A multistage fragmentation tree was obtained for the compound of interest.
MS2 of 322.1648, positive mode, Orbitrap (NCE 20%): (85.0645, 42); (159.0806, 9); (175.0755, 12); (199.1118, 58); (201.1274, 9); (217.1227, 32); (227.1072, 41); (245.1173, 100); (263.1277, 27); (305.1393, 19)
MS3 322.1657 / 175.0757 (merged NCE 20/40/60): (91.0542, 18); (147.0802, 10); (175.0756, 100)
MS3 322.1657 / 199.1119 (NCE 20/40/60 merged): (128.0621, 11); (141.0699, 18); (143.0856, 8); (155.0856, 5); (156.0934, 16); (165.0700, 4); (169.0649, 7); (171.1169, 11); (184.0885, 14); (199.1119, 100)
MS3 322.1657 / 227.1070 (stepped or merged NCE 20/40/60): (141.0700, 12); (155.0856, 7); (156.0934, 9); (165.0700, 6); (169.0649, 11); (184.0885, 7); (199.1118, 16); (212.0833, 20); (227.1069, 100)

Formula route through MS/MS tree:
C17H24NO5+, minus C6H13NO3 gives C11H11O2+
C17H24NO5+, minus C3H9NO4 gives C14H15O+
C17H24NO5+, minus C2H9NO3 gives C15H15O2+
PRECURSOR_TYPE:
[M+NH4]+
What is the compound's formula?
C17H20O5
To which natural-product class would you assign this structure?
Terpenoids; Sesquiterpenoids
Write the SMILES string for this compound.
o1cc(C)c2c1C(=O)C13OC1CCC(C)C3(C)C2OC(C)=O
Assigned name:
1,10-Epoxydecompositin
